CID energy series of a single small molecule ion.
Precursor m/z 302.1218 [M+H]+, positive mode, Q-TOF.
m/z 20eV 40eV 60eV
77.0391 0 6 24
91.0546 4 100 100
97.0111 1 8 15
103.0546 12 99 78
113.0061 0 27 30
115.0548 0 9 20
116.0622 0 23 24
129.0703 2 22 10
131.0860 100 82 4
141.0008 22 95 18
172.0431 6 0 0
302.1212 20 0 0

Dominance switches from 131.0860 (C10H11+) to 91.0546 (C7H7+) across the collision energy range.
FRAGMENTS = 141.0008 C6H5O2S+, 131.0860 C10H11+, 129.0703 C10H9+, 116.0622 C9H8+, 115.0548 C9H7+, 113.0061 C5H5OS+, 103.0546 C8H7+, 97.0111 C5H5S+
FORMULA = C17H19NO2S
SMILES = CN(Cc1ccc(C(=O)O)s1)CC1(c2ccccc2)CC1
